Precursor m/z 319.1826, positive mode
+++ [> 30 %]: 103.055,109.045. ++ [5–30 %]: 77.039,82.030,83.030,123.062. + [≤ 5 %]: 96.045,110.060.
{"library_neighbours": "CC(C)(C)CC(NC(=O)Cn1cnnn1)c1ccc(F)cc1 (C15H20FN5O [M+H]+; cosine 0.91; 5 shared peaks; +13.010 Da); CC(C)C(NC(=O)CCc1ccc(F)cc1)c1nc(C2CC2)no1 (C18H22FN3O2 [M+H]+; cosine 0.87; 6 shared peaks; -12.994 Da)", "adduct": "[M+H]+", "neutral_mass": "318.1744", "candidate_formulas": "C15H24F2N2O3 (-0.6 ppm), C9H25F2N6O2P (+2.7 ppm), C8H24F2N8OS (-2.7 ppm), C18H23FN2O2 (+3.0 ppm), C15H24F6 (-9.1 ppm); 27 CHNOPSFCl formulas within 10 ppm", "formula": "C18H23FN2O2", "smiles": "o1nc(C(CC)CC)cc1CNC(=O)CCc1ccc(F)cc1", "instrument": "Bruker timsTOF Pro 2", "collision_energy": "60 eV", "ccs": "171.0"}
